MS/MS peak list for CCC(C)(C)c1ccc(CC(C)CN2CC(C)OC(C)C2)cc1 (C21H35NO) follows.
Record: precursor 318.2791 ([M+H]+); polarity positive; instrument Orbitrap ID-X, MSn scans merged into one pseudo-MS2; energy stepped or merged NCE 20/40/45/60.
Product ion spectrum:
71.0853:8; 91.0541:10; 95.0490:7; 98.0962:12; 105.0697:25; 115.0541:7; 116.1068:9; 117.0697:31; 130.1225:19; 132.0932:14; 161.1323:32; 318.2790:100
